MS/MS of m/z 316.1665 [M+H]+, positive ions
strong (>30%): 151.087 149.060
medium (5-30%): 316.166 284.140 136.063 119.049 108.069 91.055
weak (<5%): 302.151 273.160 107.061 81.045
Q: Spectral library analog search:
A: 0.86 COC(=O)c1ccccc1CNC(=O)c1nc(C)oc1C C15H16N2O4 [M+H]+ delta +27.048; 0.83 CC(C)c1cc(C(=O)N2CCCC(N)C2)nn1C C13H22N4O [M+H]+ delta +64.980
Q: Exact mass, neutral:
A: 315.1583
Q: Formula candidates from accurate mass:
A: C11H27Cl2N5O (-0.1 ppm), C14H22FN3O4 (-0.7 ppm), C17H21N3O3 (+3.0 ppm), C12H27F2N3S2 (-7.1 ppm); 34 CHNOPSFCl formulas within 10 ppm
Q: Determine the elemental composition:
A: C17H21N3O3
Q: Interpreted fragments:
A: 284.140 C16H18N3O2+, 151.087 C8H11N2O+, 149.060 C9H9O2+
Q: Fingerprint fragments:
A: 91.055 = benzyl/tropylium
Q: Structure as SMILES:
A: c1(C(=O)NCc2cccc(C(=O)OC)c2)cc(C(C)C)n(C)n1
Q: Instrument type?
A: Bruker timsTOF Pro 2
Q: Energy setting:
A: stepped 20/40/60 eV
Q: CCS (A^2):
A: 183.7
